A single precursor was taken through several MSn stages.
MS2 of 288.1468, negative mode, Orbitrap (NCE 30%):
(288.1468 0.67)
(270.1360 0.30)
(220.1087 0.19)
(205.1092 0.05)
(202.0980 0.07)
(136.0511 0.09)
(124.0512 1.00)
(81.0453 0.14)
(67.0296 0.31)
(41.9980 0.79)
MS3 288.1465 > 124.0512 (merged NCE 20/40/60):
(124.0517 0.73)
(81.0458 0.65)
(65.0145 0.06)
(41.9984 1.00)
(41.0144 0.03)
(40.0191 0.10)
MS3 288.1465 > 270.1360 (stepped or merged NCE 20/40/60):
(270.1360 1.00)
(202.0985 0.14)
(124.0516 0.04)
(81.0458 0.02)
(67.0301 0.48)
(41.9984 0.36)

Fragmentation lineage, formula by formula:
C14H18N5O2- -(C9H12N2O)-> C5H6N3O-
C14H18N5O2- -(H2O)-> C14H16N5O-
{"adduct": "[M-H]-", "formula": "C14H19N5O2", "smiles": "Cc1cc(=O)[nH]c(NC2CC(Cn3cccn3)CC2O)n1", "name": "rac-2-{[(1R,2R)-2-hydroxy-4-[(1H-pyrazol-1-yl)methyl]cyclopentyl]amino}-6-methylpyrimidin-4-ol"}
